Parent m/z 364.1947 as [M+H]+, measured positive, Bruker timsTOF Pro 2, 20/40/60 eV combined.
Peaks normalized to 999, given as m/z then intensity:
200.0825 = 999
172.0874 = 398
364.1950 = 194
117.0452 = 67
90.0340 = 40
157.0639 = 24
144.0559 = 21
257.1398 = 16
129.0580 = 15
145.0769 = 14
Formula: C18H23F2N5O. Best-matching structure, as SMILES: CCc1nc(-c2ccc(C(=O)N3CCCN(CC(F)F)CC3)cc2)n[nH]1.
